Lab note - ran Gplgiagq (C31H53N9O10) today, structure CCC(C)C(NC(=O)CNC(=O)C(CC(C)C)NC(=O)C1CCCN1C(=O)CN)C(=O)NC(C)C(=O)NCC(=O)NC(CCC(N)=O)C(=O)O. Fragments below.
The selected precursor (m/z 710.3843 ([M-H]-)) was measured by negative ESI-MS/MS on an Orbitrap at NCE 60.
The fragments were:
140.0826 999
226.1555 790
211.1195 755
127.0509 744
151.0873 604
129.1029 562
145.0615 496
73.0403 492
